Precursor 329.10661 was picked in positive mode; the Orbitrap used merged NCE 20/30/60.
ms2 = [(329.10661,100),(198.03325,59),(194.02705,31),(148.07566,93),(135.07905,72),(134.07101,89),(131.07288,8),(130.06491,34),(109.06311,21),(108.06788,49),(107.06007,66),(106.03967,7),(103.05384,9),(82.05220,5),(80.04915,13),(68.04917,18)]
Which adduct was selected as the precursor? [M+H]+
Deduce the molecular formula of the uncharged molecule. C16H16N4O2S
Precursor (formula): C16H17N4O2S+
What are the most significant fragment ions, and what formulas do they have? 198.03325 C7H8N3O2S+; 135.07905 C7H9N3+; 134.07101 C7H8N3+; 108.06788 C6H8N2+; 107.06007 C6H7N2+
RDBE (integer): 11
Molecular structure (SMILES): Cn1ccc2cccc(S(=O)(=O)Nc3cnc(C4CC4)nc3)c21
